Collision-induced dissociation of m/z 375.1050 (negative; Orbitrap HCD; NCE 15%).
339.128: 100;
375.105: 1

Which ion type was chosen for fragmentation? [M+Cl]-
Composition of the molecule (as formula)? C18H20N4OS
What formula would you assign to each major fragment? 339.128 C18H19N4OS-
Anyone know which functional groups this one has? amide; benzene ring; pyrazole; thiazole
Proposed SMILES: Cc1nc(C)c(-c2cc(C(=O)NCCCc3ccccc3)n[nH]2)s1
